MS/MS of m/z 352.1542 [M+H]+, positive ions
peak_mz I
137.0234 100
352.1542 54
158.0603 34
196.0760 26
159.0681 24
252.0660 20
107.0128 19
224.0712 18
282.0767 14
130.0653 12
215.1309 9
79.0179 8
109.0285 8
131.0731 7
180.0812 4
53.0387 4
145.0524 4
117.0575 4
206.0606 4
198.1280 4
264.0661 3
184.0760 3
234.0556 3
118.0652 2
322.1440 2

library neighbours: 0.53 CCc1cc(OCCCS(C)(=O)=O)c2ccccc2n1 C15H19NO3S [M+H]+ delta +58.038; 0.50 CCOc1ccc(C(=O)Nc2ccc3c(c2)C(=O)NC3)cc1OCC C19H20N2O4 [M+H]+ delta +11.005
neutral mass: 351.1471
formula: C21H21NO4
fragments: 282.0767 C16H12NO4+; 252.0660 C15H10NO3+; 224.0712 C14H10NO2+; 196.0760 C13H10NO+; 159.0681 C10H9NO+; 158.0603 C10H8NO+; 137.0234 C7H5O3+; 107.0128 C6H3O2+
smiles: CCCCCN1C(=O)C2(COc3cc4c(cc32)OCO4)c2ccccc21
instrument: Orbitrap ID-X
collision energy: NCE 20/45/60 merged
